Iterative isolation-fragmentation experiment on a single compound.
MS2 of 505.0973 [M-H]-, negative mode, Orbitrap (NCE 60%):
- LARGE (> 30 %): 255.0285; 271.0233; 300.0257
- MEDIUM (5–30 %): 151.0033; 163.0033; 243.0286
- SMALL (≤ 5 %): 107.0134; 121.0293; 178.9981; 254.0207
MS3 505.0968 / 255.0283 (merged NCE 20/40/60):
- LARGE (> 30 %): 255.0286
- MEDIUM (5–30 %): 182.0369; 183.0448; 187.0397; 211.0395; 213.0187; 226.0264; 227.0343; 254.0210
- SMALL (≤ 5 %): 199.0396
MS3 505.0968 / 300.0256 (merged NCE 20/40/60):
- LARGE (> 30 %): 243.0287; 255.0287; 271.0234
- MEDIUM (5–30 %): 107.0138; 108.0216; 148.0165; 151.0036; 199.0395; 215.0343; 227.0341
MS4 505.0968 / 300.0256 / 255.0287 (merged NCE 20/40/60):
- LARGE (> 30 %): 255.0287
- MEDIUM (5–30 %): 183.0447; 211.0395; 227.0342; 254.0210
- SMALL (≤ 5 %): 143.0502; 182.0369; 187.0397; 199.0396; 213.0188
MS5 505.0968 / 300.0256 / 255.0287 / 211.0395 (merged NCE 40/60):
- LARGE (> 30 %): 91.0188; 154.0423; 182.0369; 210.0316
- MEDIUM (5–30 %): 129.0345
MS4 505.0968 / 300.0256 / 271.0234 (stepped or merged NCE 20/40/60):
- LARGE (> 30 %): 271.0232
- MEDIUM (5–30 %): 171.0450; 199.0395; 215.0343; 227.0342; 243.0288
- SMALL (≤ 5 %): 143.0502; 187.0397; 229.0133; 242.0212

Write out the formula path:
C23H21O13-, minus C9H14O8 gives C14H7O5-
C23H21O13-, minus C8H13O6 gives C15H8O7-, minus CHO2 gives C14H7O5-, minus CO2 gives C13H7O3-
C23H21O13-, minus C8H13O6 gives C15H8O7-, minus CHO gives C14H7O6-
{"formula": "C23H22O13", "class": "Flavonoids / Flavonoid glycosides", "smiles": "CC(=O)OCC1OC(Oc2c(-c3ccc(O)c(O)c3)oc3cc(O)cc(O)c3c2=O)C(O)C(O)C1O"}
